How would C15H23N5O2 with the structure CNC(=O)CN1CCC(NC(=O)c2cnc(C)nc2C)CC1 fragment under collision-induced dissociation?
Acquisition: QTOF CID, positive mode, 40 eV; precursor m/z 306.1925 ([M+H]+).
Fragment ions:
peak(135.056, 100) "C7H7N2O+"
peak(204.114, 37) "C11H14N3O+"
peak(107.061, 10) "C6H7N2+"
peak(96.081, 8) "C6H10N+"
peak(247.156, 4) "C13H19N4O+"
peak(80.050, 3) "C5H6N+"
peak(218.129, 2) "C12H16N3O+"
